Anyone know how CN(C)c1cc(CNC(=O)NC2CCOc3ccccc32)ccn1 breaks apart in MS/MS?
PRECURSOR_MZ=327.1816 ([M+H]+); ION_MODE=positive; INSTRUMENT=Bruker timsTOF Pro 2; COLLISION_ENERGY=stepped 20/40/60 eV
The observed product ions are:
105.0703	88	C8H9+
133.0654	101	C9H9O+
136.1000	101	C8H12N2+
150.1032	187	C8H12N3+
178.0983	999	C9H12N3O+
327.1824	923	C18H23N4O2+
Collision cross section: 183.4
